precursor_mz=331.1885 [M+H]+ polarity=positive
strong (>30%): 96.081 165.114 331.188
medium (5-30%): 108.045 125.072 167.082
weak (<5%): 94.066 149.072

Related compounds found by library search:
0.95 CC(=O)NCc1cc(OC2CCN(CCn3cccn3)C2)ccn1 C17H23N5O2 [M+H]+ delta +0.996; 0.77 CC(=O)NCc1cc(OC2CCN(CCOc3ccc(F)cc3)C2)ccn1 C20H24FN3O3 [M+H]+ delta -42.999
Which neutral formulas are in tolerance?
C16H22N6O2 (+2.4 ppm), C11H23ClN10 (+5.0 ppm), C9H27FN8S2 (+8.5 ppm), C11H20F2N10 (-8.6 ppm), C21H22N4 (-9.8 ppm); 38 CHNOPSFCl formulas within 10 ppm
Give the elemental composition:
C16H22N6O2
SMILES:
CC(=O)NCc1cc(OC2CCN(CCn3cncn3)C2)ccn1
Which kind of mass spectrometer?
Bruker timsTOF Pro 2
Energy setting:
stepped 20/40/60 eV
Collision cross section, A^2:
171.2
